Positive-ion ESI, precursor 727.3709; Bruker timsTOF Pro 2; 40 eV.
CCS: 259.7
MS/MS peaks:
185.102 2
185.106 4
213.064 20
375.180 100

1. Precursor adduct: [2M+Na]+
2. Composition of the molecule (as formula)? C20H24N4O2
3. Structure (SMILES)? Cc1cccc(C2CCCN2C(=O)NCCc2cccc(C(N)=O)c2)n1
4. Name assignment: N-[2-(3-carbamoylphenyl)ethyl]-2-(6-methylpyridin-2-yl)pyrrolidine-1-carboxamide
